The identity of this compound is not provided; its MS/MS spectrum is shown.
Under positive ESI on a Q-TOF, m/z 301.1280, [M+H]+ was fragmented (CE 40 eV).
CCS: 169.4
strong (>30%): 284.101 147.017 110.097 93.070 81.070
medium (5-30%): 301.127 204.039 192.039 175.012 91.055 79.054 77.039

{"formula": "C13H15F3N4O", "smiles": "O=C(NC12CCCC1CNC2)c1cc(C(F)(F)F)ncn1"}
